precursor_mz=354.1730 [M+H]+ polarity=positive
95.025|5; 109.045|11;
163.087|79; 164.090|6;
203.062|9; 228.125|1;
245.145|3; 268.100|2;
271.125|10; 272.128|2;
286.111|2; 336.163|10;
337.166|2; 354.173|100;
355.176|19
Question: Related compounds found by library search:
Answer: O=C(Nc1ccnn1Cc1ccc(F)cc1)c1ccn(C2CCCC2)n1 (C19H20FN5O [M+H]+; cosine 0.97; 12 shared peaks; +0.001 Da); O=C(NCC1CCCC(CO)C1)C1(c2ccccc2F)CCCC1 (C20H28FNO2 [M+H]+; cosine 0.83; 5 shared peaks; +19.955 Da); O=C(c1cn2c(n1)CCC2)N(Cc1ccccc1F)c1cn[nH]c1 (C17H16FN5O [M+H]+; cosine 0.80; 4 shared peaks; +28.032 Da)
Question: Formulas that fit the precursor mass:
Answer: C19H20FN5O (+1.5 ppm), C22H19N5 (+4.8 ppm), C14H29ClN3O3P (+6.3 ppm), C15H26ClF2N3O2 (-6.9 ppm), C16H24FN5OS (-8.0 ppm); 45 CHNOPSFCl formulas within 10 ppm
Question: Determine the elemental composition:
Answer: C19H20FN5O
Question: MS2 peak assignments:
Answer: 336.163 C19H19FN5+, 203.062 C11H8FN2O+, 163.087 C9H11N2O+, 109.045 C7H6F+, 95.025 C4H3N2O+
Question: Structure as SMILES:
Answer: O=C(Nc1ccnn1Cc1ccccc1F)c1ccn(C2CCCC2)n1
Question: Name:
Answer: 1-cyclopentyl-N-{1-[(2-fluorophenyl)methyl]-1H-pyrazol-5-yl}-1H-pyrazole-3-carboxamide
Question: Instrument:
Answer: Bruker timsTOF Pro 2
Question: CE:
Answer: 20 eV
Question: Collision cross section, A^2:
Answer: 186.8
